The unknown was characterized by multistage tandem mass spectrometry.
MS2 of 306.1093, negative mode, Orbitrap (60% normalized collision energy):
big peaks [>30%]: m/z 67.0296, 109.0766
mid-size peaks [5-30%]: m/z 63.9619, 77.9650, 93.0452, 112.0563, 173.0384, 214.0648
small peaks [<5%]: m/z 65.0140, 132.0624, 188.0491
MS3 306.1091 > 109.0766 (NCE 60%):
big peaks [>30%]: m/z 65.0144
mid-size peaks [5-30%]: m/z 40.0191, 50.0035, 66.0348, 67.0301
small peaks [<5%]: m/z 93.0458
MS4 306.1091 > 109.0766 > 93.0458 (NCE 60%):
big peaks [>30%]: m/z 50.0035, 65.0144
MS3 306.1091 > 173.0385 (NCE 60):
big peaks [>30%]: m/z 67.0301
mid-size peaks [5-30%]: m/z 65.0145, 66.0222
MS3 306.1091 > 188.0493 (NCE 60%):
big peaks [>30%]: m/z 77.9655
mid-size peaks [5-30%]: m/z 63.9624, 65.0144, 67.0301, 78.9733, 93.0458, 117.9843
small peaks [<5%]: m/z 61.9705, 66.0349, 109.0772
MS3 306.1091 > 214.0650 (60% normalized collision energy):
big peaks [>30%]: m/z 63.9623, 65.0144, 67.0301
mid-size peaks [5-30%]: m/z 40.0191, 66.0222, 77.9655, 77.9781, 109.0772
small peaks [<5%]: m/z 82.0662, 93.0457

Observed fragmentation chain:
C12H18F2N3O2S- -(C6H9F2NO2S)-> C6H9N2- -(CH4)-> C5H5N2-
C12H18F2N3O2S- -(C6H9F2N)-> C6H9N2O2S-
C12H18F2N3O2S- -(C6H8F2)-> C6H10N3O2S-
C12H18F2N3O2S- -(C4H6F2)-> C8H12N3O2S-
- Identify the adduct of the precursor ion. [M-H]-
- Which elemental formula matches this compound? C12H19F2N3O2S
- Tentative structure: CC(C)n1cc(S(=O)(=O)NC2CCC(F)(F)CC2)cn1
